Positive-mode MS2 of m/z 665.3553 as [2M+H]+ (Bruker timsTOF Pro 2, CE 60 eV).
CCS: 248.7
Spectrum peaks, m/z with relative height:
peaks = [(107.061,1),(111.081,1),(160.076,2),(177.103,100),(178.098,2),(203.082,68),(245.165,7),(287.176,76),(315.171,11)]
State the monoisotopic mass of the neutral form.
332.1736
Give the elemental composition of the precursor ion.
C36H49N4O8+
What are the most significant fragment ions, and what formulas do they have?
315.171 C18H23N2O3+; 287.176 C17H23N2O2+; 245.165 C15H21N2O+; 203.082 C11H11N2O2+; 177.103 C10H13N2O+
Calculated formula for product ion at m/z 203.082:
C11H11N2O2+
State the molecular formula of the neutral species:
C18H24N2O4
What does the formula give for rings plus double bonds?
8
Functional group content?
carboxylic acid; amide; lactam; benzene ring
Deduced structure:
CCC(CC)(CC(=O)Nc1cccc(N2CCCC2=O)c1)C(=O)O
